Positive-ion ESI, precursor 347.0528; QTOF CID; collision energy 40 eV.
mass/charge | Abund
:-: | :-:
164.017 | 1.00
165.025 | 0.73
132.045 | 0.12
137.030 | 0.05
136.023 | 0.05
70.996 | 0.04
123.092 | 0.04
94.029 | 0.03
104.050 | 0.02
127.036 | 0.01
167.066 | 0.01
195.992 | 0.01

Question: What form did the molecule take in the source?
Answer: [M+H]+
Question: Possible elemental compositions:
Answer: C14H14ClF2N2O2P (+1.7 ppm), C16H14N2O3S2 (+2.7 ppm), C10H16FO10P (-2.9 ppm), C9H16F5O4PS (+8.1 ppm), C15H13F3O4S (-9.1 ppm); 135 CHNOPSFCl formulas within 10 ppm
Question: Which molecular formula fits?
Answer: C16H14N2O3S2
Question: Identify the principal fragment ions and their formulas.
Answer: 165.025 C8H7NOS+; 164.017 C8H6NOS+; 137.030 C7H7NS+; 136.023 C7H6NS+; 132.045 C8H6NO+
Question: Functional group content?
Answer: amide, benzene ring, furan, thiazole
Question: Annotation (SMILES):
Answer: O=C(CS(=O)Cc1csc(-c2ccco2)n1)Nc1ccccc1
